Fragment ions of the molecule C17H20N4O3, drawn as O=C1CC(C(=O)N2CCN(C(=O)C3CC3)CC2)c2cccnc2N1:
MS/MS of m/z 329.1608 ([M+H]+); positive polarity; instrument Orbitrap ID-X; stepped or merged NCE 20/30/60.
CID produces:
#MZ,relative abundance,Annotation
41.0387,0.060,C3H5+
69.0335,0.779,C4H5O+
87.0918,0.157,C4H11N2+
104.0499,0.031,C7H6N+
119.0609,0.037,C7H7N2+
122.0606,0.024,C7H8NO+
133.0641,0.021,
134.0720,0.025,C7H8N3+
146.0720,0.042,C8H8N3+
147.0558,1.000,C8H7N2O+
155.1178,0.039,C8H15N2O+
160.0878,0.045,C9H10N3+
172.0879,0.038,C10H10N3+
175.0509,0.041,C9H7N2O2+
261.1347,0.912,C13H17N4O2+
283.1559,0.027,C16H19N4O+
329.1608,0.725,C17H21N4O3+
